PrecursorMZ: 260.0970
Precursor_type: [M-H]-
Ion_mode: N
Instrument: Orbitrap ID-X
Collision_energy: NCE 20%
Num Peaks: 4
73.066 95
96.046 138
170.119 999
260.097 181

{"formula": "C11H19NO4S", "precursor_ion": "C11H18NO4S-", "class": "Organic acids and derivatives > Carboxylic acids and derivatives", "groups": "carboxylic acid; carbamate; thioether", "smiles": "CC(C)(C)OC(=O)N1CSC(C)(C)C1C(=O)O"}
